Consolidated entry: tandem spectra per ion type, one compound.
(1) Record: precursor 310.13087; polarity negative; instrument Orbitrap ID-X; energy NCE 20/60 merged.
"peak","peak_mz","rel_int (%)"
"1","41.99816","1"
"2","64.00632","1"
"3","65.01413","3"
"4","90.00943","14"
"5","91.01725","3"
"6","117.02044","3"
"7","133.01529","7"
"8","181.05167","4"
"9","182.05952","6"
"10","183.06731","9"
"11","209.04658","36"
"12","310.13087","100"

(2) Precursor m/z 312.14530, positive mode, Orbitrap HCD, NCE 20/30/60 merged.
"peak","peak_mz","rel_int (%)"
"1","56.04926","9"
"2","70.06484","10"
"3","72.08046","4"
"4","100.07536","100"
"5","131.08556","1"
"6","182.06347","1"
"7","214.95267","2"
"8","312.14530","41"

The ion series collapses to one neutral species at 311.1381 from 310.13087 as [M-H]-, 311.1380 from 312.14530 as [M+H]+.
Which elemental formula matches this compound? C16H17N5O2. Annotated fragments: from the [M+H]+ precursor, 100.07536 C5H10NO+; 72.08046 C4H10N+; 70.06484 C4H8N+; 56.04926 C3H6N+. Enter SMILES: c1nn(-c2ccccc2)c(NC(=O)CN2CCOCC2)c1C#N.
